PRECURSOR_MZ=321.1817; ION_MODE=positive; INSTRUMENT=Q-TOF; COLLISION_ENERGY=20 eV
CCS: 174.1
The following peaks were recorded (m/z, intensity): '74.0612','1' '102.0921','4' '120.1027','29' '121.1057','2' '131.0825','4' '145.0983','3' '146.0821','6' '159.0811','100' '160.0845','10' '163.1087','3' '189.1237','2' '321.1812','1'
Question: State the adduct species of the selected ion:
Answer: [M+H]+
Question: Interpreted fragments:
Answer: 163.1087 C6H15N2O3+, 159.0811 C11H11O+, 146.0821 C6H12NO3+, 145.0983 C6H13N2O2+, 131.0825 C5H11N2O2+, 120.1027 C5H14NO2+, 102.0921 C5H12NO+
Question: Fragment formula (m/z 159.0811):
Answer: C11H11O+
Question: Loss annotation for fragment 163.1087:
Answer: C11H10O
Question: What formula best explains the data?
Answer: C17H24N2O4
Question: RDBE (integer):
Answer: 7
Question: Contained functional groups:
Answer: alcohol, methoxy, urea, benzene ring, furan
Question: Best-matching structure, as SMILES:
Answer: COCCC(CO)NC(=O)NC(C)c1oc2ccccc2c1C
